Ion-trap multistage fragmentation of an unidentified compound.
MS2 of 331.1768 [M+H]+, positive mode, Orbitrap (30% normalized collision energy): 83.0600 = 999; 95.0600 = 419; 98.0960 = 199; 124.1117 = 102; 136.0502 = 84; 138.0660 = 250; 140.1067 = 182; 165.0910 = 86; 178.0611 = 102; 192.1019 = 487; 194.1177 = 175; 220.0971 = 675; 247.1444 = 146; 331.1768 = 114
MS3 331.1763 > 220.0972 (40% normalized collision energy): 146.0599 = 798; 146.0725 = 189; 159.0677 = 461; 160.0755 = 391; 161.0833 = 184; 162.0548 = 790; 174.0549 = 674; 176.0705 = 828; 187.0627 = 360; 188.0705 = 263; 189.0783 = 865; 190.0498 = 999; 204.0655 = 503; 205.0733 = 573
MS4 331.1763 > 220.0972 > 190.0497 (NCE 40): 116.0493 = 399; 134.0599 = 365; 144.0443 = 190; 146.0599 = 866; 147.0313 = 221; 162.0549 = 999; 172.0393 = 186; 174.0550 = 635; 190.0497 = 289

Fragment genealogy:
C17H23N4O3+ -(C5H9N3)-> C12H14NO3+ -(C2H6)-> C10H8NO3+
- Chemical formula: C17H22N4O3
- Suggested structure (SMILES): COc1cc2c(cc1OC)CN(C(=O)NCc1cn[nH]c1C)CC2
